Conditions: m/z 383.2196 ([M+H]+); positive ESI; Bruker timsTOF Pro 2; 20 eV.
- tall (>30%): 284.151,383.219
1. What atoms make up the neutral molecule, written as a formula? C20H26N6O2
2. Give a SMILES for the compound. CC(C)CNC(=O)N1CCCC(c2nc(Cn3cnc4ccccc43)no2)C1
